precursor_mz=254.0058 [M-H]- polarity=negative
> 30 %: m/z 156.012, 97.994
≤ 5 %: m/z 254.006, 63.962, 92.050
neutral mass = 255.0136
formula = C9H9N3O2S2
fragments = 156.012 C6H6NO2S-; 97.994 C3H2N2S-; 63.962 O2S-
rdbe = 7
class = Benzenesulfonamides
name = sulfathiazole
smiles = Nc1ccc(S(=O)(=O)Nc2nccs2)cc1
instrument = Orbitrap ID-X
collision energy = NCE 30
